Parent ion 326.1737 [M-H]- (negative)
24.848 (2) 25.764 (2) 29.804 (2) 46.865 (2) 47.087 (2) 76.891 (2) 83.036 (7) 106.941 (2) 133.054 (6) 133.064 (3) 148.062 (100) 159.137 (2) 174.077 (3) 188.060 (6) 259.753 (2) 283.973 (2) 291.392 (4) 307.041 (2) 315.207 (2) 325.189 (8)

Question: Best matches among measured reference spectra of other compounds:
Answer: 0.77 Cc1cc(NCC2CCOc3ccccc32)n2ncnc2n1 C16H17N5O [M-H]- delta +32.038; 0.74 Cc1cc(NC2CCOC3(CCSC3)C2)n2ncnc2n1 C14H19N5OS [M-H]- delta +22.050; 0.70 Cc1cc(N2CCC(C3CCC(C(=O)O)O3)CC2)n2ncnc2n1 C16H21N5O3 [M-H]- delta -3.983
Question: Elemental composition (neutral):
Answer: C16H21N7O
Question: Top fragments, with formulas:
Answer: 188.060 C8H6N5O-; 133.054 C6H5N4-
Question: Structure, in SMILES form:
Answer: Cc1cc(NC2CCOC2c2ccnn2C(C)C)n2ncnc2n1
Question: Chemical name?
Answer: 5-methyl-N-[(2S,3S)-2-[1-(propan-2-yl)-1H-pyrazol-5-yl]oxolan-3-yl]-[1,2,4]triazolo[1,5-a]pyrimidin-7-amine
Question: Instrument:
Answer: Bruker timsTOF Pro 2
Question: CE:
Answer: 40 eV
Question: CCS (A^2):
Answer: 186.7
